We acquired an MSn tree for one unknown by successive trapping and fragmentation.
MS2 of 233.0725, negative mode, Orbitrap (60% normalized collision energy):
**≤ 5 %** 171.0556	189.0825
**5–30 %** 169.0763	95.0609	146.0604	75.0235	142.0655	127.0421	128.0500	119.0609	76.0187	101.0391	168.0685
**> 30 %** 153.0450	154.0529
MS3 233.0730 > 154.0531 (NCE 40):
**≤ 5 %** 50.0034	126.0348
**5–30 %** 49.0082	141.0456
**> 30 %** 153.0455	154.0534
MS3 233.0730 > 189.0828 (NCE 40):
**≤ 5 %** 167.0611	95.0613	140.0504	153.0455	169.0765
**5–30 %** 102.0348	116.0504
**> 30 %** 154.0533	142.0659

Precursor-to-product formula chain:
C12H10FN2O2- -(C2H4FO2)-> C10H6N2-
C12H10FN2O2- -(CO2)-> C11H10FN2-
Q: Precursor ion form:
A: [M-H]-
Q: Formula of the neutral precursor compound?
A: C12H11FN2O2
Q: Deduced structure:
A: O=C(O)c1ccc(-n2nc(C)cc2C)c(F)c1
